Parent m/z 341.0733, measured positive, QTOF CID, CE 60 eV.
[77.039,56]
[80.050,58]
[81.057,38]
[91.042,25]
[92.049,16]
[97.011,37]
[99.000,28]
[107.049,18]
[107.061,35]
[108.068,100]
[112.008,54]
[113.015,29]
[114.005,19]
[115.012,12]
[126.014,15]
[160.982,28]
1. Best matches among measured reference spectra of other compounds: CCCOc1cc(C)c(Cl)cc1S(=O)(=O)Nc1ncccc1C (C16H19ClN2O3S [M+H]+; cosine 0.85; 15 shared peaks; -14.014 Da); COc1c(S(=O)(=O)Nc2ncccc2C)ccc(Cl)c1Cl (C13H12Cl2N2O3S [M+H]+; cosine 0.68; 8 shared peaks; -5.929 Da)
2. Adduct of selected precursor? [M+H]+
3. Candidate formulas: C13H16N4O3S2 (-1.1 ppm), C8H8F4N8O3 (+1.4 ppm), C23H13ClO (+1.6 ppm), C15H17ClN2O3S (+3.5 ppm), C11H17ClN2O8 (-3.9 ppm); 116 CHNOPSFCl formulas within 10 ppm
4. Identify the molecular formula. C15H17ClN2O3S
5. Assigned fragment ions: 160.982 C6H6ClOS+; 113.015 C6H6Cl+; 108.068 C6H8N2+; 107.061 C6H7N2+; 107.049 C7H7O+; 91.042 C6H5N+; 80.050 C5H6N+; 77.039 C6H5+
6. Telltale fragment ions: 77.039 = phenyl
7. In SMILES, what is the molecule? CCOc1cc(C)c(Cl)cc1S(=O)(=O)Nc1ncccc1C
